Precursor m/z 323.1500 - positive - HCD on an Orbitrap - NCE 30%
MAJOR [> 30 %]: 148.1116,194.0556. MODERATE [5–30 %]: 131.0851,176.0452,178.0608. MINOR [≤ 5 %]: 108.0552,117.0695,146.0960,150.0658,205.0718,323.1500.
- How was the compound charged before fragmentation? [M+H]+
- Suggest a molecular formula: C18H18N4O2
- Translate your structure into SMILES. Cc1cc2[nH]c(=O)c(C(=O)N3CCC(c4ccccc4)C3)cn2n1
- What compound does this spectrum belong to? 2-methyl-6-(3-phenylpyrrolidine-1-carbonyl)-4H,5H-pyrazolo[1,5-a]pyrimidin-5-one
